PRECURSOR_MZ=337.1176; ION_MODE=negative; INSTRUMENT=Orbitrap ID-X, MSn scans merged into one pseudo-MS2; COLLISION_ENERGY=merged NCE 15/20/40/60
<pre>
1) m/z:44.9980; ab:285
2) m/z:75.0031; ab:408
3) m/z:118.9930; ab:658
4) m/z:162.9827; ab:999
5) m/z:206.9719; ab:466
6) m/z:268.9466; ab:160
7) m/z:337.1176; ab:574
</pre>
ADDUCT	[M+Cl]-
NEUTRAL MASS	302.1491
CANDIDATE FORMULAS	C14H26N2OS2 (-1.5 ppm), C14H18N6O2 (-3.1 ppm), C15H27O2PS (+4.2 ppm), C14H20F6 (+4.2 ppm); 16 CHNOPSFCl formulas within 5 ppm
FORMULA	C14H18N6O2
PRECURSOR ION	C14H18ClN6O2-
SMILES	CCn1nccc1CN(CCO)c1ncnc2onc(C)c12
